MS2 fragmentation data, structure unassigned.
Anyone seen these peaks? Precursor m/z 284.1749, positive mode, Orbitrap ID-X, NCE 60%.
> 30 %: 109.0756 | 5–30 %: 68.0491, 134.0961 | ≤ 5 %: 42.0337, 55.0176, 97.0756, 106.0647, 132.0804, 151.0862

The [M+H]+ assignment implies a neutral mass of 284.1749 - 1.0073 = 283.1676 Da.
Mass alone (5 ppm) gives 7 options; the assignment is C17H21N3O, error -3.0 ppm, RDBE 9.
Product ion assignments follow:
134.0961 C9H12N+, loss of C8H10N2O
109.0756 C6H9N2+, loss of C11H13NO
68.0491 C4H6N+, loss of C13H16N2O
42.0337 C2H4N+, loss of C15H18N2O
Bond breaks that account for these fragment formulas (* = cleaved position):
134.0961 *N1CC(C)c2ccccc21
109.0756 *Cc1c(C)n[nH]c1C
Match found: C17H21N3O / Cc1n[nH]c(C)c1CCC(=O)N1CC(C)c2ccccc21
